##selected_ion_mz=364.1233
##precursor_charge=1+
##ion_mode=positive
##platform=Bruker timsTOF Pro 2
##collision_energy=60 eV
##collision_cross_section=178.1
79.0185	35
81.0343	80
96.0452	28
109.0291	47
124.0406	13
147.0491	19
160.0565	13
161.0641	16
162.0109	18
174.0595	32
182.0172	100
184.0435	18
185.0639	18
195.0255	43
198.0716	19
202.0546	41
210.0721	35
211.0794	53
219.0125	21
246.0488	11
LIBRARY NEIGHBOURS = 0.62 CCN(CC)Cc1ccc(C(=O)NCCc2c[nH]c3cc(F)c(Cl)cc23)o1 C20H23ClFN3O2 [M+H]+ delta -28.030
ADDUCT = [M+H]+
NEUTRAL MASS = 363.1150
FORMULA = C18H19ClFN3O2
PRECURSOR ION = C18H20ClFN3O2+
GROUPS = amide, tertiary amine, benzene ring, indole, furan, aryl fluoride, aryl chloride
SMILES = CN(C)Cc1ccc(C(=O)NCCc2c[nH]c3c(F)cc(Cl)cc23)o1
